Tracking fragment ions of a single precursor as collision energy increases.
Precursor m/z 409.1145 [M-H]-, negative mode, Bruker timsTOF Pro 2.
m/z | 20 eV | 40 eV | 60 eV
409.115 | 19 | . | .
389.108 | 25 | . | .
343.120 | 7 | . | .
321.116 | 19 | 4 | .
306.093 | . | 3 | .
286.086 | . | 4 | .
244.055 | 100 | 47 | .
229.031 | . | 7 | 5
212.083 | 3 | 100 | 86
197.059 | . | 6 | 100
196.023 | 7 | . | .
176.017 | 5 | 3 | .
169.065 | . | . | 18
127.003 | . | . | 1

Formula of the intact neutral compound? C21H19FN4O2S
What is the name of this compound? N-(2-fluorophenyl)-2-({8-methoxy-5-methyl-[1,2,4]triazolo[4,3-a]quinolin-1-yl}sulfanyl)propanamide
Structure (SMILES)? c1cccc(F)c1NC(=O)C(C)Sc1nnc2cc(C)c3ccc(OC)cc3n12
